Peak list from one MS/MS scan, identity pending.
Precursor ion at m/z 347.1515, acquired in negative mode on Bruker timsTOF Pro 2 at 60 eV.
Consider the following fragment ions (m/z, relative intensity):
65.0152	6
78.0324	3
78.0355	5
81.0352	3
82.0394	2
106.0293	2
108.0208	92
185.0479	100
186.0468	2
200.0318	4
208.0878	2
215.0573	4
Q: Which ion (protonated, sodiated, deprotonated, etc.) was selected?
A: [M-H]-
Q: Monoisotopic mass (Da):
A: 348.1586
Q: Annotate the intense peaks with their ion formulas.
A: 215.0573 C10H7N4O2-; 185.0479 C9H5N4O-; 108.0208 C4H2N3O-; 78.0355 C5H4N-; 65.0152 C3HN2-
Q: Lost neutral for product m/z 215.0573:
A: C10H12
Q: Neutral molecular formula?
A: C20H20N4O2
Q: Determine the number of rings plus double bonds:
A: 13
Q: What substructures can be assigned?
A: amide; methoxy; benzene ring; pyridine; pyrazole
Q: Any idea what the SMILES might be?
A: C1CCc2ccccc2C1n1nccc1NC(=O)c1cccnc1OC
